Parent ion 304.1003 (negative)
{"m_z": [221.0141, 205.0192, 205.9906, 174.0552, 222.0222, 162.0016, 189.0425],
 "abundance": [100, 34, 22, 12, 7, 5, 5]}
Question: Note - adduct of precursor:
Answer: [M-H]-
Question: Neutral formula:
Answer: C16H19NO3S
Question: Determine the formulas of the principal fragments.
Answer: 222.0222 C10H8NO3S-, 221.0141 C10H7NO3S-, 205.9906 C9H4NO3S-, 205.0192 C10H7NO2S-, 174.0552 C10H8NO2-
Question: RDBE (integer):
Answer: 8
Question: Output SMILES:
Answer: Cn1c(=O)c([S+]([O-])C2CCCCC2)c(O)c2ccccc21
Question: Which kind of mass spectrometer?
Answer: Orbitrap ID-X
Question: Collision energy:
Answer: 60% (normalized)
